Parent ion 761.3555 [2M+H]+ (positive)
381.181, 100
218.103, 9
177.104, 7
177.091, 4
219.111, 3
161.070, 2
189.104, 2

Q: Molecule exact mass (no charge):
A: 380.1736
Q: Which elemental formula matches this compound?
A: C22H24N2O4
Q: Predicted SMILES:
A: CN1C(=O)CCc2cc(NC(=O)COc3cccc4c3OC(C)(C)C4)ccc21
Q: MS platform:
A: Bruker timsTOF Pro 2
Q: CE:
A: 20/40/60 eV combined
Q: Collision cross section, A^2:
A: 284.5
